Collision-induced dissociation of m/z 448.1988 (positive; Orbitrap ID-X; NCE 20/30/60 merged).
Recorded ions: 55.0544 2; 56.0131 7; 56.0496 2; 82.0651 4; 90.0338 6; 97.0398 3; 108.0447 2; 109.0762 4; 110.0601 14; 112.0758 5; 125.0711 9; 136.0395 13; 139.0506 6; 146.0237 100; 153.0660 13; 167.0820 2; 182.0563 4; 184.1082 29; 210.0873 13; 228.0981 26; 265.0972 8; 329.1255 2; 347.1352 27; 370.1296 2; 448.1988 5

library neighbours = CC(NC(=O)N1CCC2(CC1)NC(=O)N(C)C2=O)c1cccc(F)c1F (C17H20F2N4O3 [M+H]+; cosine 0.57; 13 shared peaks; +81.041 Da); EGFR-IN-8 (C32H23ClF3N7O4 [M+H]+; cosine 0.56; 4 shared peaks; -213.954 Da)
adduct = [M+H]+
neutral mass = 447.1907
formula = C24H25N5O4
fragments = 265.0972 C16H13N2O2+, 210.0873 C9H12N3O3+, 184.1082 C8H14N3O2+, 153.0660 C7H9N2O2+, 146.0237 C8H4NO2+, 136.0395 C7H6NO2+, 125.0711 C6H9N2O+, 110.0601 C6H8NO+
rdbe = 15
smiles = CN1C(=O)NC2(CCN(C(=O)Nc3cccc(C(=O)N4CCc5ccccc54)c3)CC2)C1=O
